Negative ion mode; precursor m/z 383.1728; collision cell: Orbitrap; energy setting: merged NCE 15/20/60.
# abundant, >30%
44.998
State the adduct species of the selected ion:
[M+HCOO]-
Formula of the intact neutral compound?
C19H22N4O2
Which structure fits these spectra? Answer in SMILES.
c1cc(C(C)NC(=O)NCc2cn(C)nc2OC)c2ccccc2c1
